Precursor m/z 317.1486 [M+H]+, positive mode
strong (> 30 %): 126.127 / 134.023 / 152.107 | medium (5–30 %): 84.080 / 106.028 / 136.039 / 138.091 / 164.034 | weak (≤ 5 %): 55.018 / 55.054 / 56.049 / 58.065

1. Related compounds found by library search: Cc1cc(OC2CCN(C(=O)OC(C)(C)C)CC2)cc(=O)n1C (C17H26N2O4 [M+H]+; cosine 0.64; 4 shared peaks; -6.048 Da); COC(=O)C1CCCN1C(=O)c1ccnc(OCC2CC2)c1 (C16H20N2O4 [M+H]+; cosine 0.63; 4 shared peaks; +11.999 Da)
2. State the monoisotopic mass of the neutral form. 316.1423
3. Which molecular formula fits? C17H20N2O4
4. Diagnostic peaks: 84.080 = tetrahydropyridinium (piperidine type)
5. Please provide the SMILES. CC1CCN(C2CC(=O)N(c3ccc4c(c3)OCO4)C2=O)CC1
6. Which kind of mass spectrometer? Orbitrap ID-X
7. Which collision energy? NCE 60
